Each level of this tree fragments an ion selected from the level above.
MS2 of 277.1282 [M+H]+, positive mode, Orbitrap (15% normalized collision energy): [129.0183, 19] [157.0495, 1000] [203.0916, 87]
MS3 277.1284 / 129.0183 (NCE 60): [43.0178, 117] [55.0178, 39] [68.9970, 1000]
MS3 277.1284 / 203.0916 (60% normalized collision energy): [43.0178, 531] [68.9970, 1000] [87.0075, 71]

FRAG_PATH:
C12H21O7+, minus C7H16O3 gives C5H5O4+
C12H21O7+, minus C3H6O2 gives C9H15O5+
formula: C12H20O7
class: Organic acids and derivatives > Carboxylic acids and derivatives > Tricarboxylic acids and derivatives
name: Triethyl
smiles: CCOC(=O)CC(O)(CC(=O)OCC)C(=O)OCC
